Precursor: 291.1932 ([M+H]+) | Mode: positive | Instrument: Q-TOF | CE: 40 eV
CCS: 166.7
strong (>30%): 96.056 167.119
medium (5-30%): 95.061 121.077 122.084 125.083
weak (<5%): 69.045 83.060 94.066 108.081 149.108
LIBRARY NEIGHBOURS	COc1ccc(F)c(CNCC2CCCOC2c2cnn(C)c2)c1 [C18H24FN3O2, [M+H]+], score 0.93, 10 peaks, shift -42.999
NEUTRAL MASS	290.1855
FORMULA	C14H22N6O
SMILES	Cn1ncc(CNCC2CCCOC2c2ccnn2C)n1
